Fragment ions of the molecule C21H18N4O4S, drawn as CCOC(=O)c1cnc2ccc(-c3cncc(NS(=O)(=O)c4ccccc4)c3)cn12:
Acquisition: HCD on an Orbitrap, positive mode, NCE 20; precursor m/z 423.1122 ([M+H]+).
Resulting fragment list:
146.0959/445  147.0993/107  148.1025/36  282.1112/138  362.0945/22
395.0819/49  423.1122/999[C21H19N4O4S+]
